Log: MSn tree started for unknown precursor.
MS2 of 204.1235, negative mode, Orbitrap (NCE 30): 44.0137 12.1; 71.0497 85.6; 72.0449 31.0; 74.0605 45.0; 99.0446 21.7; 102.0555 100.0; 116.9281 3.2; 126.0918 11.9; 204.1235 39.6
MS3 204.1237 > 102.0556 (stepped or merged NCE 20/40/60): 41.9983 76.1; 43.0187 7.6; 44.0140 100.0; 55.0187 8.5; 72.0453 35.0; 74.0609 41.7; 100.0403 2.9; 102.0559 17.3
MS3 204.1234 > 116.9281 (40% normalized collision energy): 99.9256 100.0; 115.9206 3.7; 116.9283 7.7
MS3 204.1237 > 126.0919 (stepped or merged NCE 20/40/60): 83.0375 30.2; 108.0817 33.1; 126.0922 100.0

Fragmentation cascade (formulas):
C9H18NO4- -(C5H10O2)-> C4H8NO2-
C9H18NO4- -(C2H6O3)-> C7H12NO-
Q: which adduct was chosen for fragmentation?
[M-H]-
Molecular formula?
C9H19NO4
What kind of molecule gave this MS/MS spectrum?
Fatty amides
Predicted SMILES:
CC(C)(CO)C(O)C(=O)NCCCO
